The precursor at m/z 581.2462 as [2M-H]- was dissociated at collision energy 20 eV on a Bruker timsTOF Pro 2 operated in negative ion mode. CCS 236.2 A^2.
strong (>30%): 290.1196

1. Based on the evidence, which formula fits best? C16H18FNO3
2. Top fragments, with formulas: 290.1196 C16H17FNO3-
